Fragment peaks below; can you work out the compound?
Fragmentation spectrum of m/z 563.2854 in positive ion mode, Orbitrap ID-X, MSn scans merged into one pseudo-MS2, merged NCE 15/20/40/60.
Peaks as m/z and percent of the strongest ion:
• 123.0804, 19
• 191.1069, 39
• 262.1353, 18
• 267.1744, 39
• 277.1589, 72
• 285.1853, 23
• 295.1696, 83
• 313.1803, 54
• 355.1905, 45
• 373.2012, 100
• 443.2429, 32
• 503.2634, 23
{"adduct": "[M+H]+", "neutral_mass": "562.2778", "precursor_ion": "C30H43O10+", "fragments": "503.2634 C28H39O8+, 443.2429 C26H35O6+, 373.2012 C22H29O5+, 355.1905 C22H27O4+, 191.1069 C12H15O2+, 123.0804 C8H11O+", "neutral_losses": "C2H4O2 (acetic acid) to 503.2634", "formula": "C30H42O10", "rdbe": "10", "class": "Lipids and lipid-like molecules > Prenol lipids > Diterpenoids", "groups": "ester; ketone", "smiles": "CCCC(=O)OC1C(C)CC2(OC(C)=O)C(=O)C3(C)C4CC(C)(C)C(OC(C)=O)C4C(=O)C3(C)C(OC(C)=O)C12"}
